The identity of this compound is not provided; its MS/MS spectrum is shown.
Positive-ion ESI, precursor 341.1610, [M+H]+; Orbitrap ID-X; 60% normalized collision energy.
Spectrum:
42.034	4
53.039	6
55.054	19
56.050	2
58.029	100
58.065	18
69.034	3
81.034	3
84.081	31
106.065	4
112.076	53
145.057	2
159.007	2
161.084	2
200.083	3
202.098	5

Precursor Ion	C18H21N4O3+
Fragments	112.076 C6H10NO+; 84.081 C5H10N+; 58.065 C3H8N+; 58.029 C2H4NO+; 55.054 C4H7+
Formula	C18H20N4O3
Rdbe	11
Smiles	c1cc(N2CCCC2=O)ccc1-c1noc(C2(C(=O)NC)CCC2)n1
